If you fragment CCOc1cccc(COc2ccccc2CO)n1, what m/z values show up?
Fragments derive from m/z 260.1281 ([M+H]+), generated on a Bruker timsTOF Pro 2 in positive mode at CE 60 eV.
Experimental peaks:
65.038 3
77.038 10
80.050 100
81.034 15
91.043 21
91.056 5
108.044 8
109.053 8
153.056 6
154.061 4
154.067 4
167.074 6
CCS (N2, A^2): 155.6
